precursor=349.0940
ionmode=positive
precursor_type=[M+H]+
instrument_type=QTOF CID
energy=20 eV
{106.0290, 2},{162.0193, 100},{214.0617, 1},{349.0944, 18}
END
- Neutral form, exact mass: 348.0859
- Parent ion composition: C18H13N4O4+
- Key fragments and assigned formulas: 162.0193 C8H4NO3+
- Which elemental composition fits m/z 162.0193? C8H4NO3+
- Interpret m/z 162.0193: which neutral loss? C10H9N3O
- From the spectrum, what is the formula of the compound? C18H12N4O4
- From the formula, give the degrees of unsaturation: 15
- Substructures: amide, benzene ring, furan, pyrimidine
- Structure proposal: O=C(Nc1ccc(Oc2ncccn2)cc1)c1ncoc1-c1ccco1
